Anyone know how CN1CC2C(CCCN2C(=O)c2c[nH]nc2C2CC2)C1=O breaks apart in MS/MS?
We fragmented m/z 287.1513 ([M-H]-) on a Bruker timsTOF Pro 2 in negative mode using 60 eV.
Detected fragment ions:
dominant: m/z 133.040 [C7H5N2O-]
intermediate: m/z 77.039 [C6H5-], 107.063 [C6H7N2-], 119.024 [C6H3N2O-], 148.050 [C7H6N3O-]
minor: m/z 65.998, 91.031 [C5H3N2-], 92.027 [C4H2N3-], 98.061 [C5H8NO-], 120.045 [C7H6NO-], 131.037, 134.037 [C6H4N3O-], 134.049 [C7H6N2O-], 135.058 [C7H7N2O-], 151.086
